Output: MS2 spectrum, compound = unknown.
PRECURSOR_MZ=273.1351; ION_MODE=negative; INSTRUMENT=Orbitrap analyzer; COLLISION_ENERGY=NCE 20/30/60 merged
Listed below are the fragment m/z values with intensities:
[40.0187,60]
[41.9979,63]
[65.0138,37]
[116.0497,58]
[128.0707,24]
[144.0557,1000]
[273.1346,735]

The [M-H]- assignment implies a neutral mass of 273.1351 + 1.0073 = 274.1424 Da.
7 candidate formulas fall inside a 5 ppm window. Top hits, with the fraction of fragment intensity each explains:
C9H19ClN8 +0.9 ppm, 8%
C14H18N4O2 -2.2 ppm, 100%
C9H18F4N4O +2.6 ppm, 10%
C13H22O6 +2.7 ppm, 0%
C14H18N4O2 accounts for m/z 144.0557 as C8H6N3-, something the runner-up C9H18F4N4O cannot do.
Of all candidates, C14H18N4O2 explains the product ions best (-2.2 ppm, RDBE 8).
Fragment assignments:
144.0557 C8H6N3-, loss of C6H11NO2
65.0138 C3HN2-, loss of C11H16N2O2
41.9979 CNO-, loss of C13H17N3O; cyanate
40.0187 C2H2N-, loss of C12H15N3O2
Spectrum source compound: CC(C)C(CO)NC(=O)c1cc(-c2ccncc2)n[nH]1, C14H18N4O2.
